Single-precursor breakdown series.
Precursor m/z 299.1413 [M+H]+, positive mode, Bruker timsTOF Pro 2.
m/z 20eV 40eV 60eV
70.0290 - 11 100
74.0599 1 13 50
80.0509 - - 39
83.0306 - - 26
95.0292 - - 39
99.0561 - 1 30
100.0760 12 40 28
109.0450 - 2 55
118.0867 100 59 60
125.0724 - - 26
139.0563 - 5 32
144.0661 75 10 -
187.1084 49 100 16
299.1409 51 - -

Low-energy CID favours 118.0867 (C5H12NO2+), whereas high-energy CID favours 70.0290 (C3H4NO+).
Question: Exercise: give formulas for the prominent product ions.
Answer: 187.1084 C8H15N2O3+, 144.0661 C6H10NO3+, 139.0563 C8H8FO+, 118.0867 C5H12NO2+, 109.0450 C7H6F+, 100.0760 C5H10NO+, 99.0561 C4H7N2O+, 95.0292 C6H4F+
Question: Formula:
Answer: C14H19FN2O4
Question: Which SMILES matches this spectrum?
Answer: O=C(NCCOc1cccc(F)c1)N1CCOC(CO)C1
